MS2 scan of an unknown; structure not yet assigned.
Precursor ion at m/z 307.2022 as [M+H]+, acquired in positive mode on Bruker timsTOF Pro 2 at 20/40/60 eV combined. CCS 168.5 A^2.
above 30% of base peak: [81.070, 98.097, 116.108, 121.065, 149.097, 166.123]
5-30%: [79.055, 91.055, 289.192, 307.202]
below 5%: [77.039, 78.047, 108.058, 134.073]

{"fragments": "289.192 C17H25N2O2+, 166.123 C10H16NO+, 149.097 C10H13O+, 121.065 C8H9O+, 116.108 C6H14NO+, 98.097 C6H12N+, 81.070 C6H9+, 79.055 C6H7+", "diagnostic_ions": "91.055 = benzyl/tropylium, 77.039 = phenyl", "formula": "C17H26N2O3", "rdbe": "6", "smiles": "COc1cccc(CC(C)NC(=O)NCC2CCCC2O)c1", "name": "3-[(2-hydroxycyclopentyl)methyl]-1-[1-(3-methoxyphenyl)propan-2-yl]urea"}
